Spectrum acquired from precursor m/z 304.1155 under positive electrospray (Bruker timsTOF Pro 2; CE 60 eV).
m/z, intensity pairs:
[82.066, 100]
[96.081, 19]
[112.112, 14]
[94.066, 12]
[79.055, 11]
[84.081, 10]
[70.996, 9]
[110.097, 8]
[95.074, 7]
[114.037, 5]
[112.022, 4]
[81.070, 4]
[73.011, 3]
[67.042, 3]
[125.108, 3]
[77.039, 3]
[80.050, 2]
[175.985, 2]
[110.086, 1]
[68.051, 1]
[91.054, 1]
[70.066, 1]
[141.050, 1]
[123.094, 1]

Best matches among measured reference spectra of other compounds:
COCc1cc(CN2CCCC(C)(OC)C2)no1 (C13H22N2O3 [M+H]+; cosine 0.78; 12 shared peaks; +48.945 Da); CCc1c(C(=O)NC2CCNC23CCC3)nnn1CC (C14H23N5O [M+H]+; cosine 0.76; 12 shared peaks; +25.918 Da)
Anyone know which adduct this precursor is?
[M+H]+
Monoisotopic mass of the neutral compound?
303.1075
Possible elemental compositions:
C9H22FN3O3S2 (-1.4 ppm), C10H15F2N7S (+1.5 ppm), C7H16F3N7OS (-2.3 ppm), C12H21N3O2S2 (+2.3 ppm); 40 CHNOPSFCl formulas within 10 ppm
Determine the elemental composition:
C12H21N3O2S2
Major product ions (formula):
112.112 C7H14N+; 110.097 C7H12N+; 96.081 C6H10N+; 95.074 C6H9N+; 94.066 C6H8N+; 84.081 C5H10N+; 82.066 C5H8N+; 79.055 C6H7+
Enter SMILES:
Cc1nc(C)c(S(=O)(=O)NC2CN(C)CC2(C)C)s1
